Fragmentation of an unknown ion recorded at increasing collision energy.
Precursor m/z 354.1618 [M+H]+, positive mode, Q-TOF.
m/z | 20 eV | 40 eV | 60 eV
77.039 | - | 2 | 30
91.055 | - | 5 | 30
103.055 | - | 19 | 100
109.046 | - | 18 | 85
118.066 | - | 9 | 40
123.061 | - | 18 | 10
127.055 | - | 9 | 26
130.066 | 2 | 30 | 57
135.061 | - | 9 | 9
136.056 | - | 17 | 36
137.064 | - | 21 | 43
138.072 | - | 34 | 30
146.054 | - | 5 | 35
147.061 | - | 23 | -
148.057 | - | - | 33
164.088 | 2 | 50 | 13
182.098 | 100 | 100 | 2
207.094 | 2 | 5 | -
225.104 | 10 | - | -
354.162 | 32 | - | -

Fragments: 225.104 C11H14FN2O2+; 182.098 C10H13FNO+; 164.088 C10H11FN+; 148.057 C9H7FN+; 147.061 C10H8F+; 146.054 C10H7F+; 138.072 C8H9FN+; 137.064 C8H8FN+
Formula: C20H20FN3O2
Smiles: CC(NC(=O)N1CCOC(c2cccc(F)c2)C1)c1cccc(C#N)c1
Name: N-[1-(3-cyanophenyl)ethyl]-2-(3-fluorophenyl)morpholine-4-carboxamide
